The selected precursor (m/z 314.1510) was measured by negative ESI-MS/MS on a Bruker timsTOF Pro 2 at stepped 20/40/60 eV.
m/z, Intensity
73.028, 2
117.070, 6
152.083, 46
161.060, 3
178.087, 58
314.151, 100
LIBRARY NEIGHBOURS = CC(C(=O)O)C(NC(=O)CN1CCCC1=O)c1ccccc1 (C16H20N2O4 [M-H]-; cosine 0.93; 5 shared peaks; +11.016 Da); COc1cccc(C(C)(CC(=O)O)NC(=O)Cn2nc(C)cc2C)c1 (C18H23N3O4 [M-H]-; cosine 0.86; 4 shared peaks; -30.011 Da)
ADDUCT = [M-H]-
CANDIDATE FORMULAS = C17H21N3O3 (0.0 ppm), C11H27Cl2N5O (-3.1 ppm), C11H22N7O2P (+3.2 ppm), C10H26FN5OS2 (+6.3 ppm); 34 CHNOPSFCl formulas within 10 ppm
FORMULA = C17H21N3O3
SMILES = Cc1cc(C)n(CC(=O)NC(c2ccccc2)C(C)C(=O)O)n1
